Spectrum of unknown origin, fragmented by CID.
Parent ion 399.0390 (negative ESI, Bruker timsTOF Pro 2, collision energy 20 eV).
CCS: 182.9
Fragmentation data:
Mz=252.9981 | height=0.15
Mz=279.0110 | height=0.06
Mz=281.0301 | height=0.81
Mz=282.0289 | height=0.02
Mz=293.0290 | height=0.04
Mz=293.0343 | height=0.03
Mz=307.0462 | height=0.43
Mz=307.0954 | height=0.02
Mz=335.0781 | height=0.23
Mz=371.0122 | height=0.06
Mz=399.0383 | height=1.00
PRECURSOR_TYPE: [M-H]-. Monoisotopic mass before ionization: 400.0456. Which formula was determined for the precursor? C16H20BrN2O3S-. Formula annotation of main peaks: 371.0122 C14H16BrN2O3S-; 335.0781 C16H20BrN2O-; 307.0462 C14H16BrN2O-; 293.0290 C13H14BrN2O-; 281.0301 C12H14BrN2O-; 252.9981 C10H10BrN2O-. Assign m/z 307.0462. C14H16BrN2O-. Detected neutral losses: C2H4 (ethylene) to 371.0122; O2S (sulfur dioxide) to 335.0781. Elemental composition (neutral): C16H21BrN2O3S. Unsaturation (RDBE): 7. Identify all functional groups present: amide, tertiary amine, benzene ring, aryl bromide. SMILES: C1CN(CC(=O)NC2(c3ccc(Br)cc3)CCC2)CCS1(=O)=O.
